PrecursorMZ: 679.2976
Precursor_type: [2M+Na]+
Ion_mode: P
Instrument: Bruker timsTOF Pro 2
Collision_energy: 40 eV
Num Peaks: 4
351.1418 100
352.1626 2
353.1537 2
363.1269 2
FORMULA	C17H20N4O3
